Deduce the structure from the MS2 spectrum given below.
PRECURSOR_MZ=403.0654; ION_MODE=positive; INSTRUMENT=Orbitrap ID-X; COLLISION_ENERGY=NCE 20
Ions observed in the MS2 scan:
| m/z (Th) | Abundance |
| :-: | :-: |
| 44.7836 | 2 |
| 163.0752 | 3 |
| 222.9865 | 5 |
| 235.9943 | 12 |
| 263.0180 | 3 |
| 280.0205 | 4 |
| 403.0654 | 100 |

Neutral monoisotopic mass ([M+H]+): 403.0654 - 1.0073 = 402.0581 Da
Allowing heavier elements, C19H19BrN2O3 fits at +0.5 ppm (RDBE 11).
So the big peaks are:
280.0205 C12H13BrN2O+, loss of C7H7O2
235.9943 C10H9BrN2+, loss of C9H11O3
222.9865 C9H8BrN2+, loss of C10H12O3
163.0752 C10H11O2+, loss of C9H9BrN2O
Spectrum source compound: c1cc(Br)ccc1-c1cn(CC(O)COc2ccc(OC)cc2)cn1, C19H19BrN2O3.
